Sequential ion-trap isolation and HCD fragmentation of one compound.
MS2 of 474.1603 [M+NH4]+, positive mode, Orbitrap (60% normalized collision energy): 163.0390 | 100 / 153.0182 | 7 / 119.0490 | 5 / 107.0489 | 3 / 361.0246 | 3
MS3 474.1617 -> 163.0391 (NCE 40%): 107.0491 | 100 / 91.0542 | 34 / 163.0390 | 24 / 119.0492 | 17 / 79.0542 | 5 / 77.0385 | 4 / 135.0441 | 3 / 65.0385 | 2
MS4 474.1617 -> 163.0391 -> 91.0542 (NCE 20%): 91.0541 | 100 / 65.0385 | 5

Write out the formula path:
C20H28NO12+ -(C11H21NO9)-> C9H7O3+
Formula: C20H24O12
Np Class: Shikimates and Phenylpropanoids; Coumarins; Simple coumarins
Smiles: O=c1ccc2ccc(OC3OC(COC4OCC(O)(CO)C4O)C(O)C(O)C3O)cc2o1
Name: apiosylskimmin
